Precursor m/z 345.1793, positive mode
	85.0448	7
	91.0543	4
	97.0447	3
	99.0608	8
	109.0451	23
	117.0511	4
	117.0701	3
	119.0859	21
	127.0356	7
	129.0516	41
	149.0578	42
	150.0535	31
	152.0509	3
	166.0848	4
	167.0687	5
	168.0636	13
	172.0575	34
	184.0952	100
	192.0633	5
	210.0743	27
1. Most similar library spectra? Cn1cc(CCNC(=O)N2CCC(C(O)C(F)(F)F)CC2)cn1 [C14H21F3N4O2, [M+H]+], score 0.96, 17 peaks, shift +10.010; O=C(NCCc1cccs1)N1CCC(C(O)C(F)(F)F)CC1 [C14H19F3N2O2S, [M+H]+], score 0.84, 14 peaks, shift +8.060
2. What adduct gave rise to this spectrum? [M+H]+
3. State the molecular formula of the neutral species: C17H23F3N2O2
4. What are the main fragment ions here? 210.0743 C8H11F3NO2+; 192.0633 C8H9F3NO+; 184.0952 C7H13F3NO+; 168.0636 C6H9F3NO+; 150.0535 C6H7F3N+; 149.0578 C7H8F3+; 129.0516 C7H7F2+; 119.0859 C9H11+
5. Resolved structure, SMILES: Cc1cccc(CCNC(=O)N2CCC(C(O)C(F)(F)F)CC2)c1
6. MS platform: Bruker timsTOF Pro 2
7. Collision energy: 40 eV
8. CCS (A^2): 177.5
